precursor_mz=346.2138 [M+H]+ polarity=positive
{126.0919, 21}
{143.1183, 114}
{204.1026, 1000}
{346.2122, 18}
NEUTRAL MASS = 345.2052
FORMULA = C19H27N3O3
FRAGMENTS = 204.1026 C12H14NO2+, 143.1183 C7H15N2O+
GROUPS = amide; tertiary amine; pyridine; morpholine; pyrrolidine
SMILES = CCC1CCc2[nH]c(=O)c(C(=O)N3CC4OCCN(C)C4C3)cc2C1
INSTRUMENT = Bruker timsTOF Pro 2
COLLISION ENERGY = 40 eV
CCS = 185.9
